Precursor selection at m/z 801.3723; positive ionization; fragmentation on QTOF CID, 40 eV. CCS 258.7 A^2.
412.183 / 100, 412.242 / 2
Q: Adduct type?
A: [2M+Na]+
Q: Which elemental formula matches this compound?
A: C18H26F3N3O3
